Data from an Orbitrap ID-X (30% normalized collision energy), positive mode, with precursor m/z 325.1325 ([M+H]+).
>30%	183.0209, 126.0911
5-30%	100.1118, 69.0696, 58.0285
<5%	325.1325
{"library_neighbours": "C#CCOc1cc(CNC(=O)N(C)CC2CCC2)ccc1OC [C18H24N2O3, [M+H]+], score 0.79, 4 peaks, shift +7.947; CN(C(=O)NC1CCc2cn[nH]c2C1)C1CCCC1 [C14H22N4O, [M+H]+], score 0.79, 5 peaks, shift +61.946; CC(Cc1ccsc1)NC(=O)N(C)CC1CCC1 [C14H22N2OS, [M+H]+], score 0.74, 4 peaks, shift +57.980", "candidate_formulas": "C14H20N4O3S (-1.2 ppm), C8H19F3N4O6 (-1.4 ppm), C12H14F2N8O (-2.0 ppm), C16H21ClN2O3 (+3.6 ppm), C15H21N2O4P (+4.1 ppm); 22 CHNOPSFCl formulas within 5 ppm", "formula": "C16H21ClN2O3", "precursor_ion": "C16H22ClN2O3+", "groups": "urea; benzene ring; aryl chloride", "smiles": "C1CCCC1N(C)C(=O)NCc1cc(Cl)c2c(c1)OCCO2"}
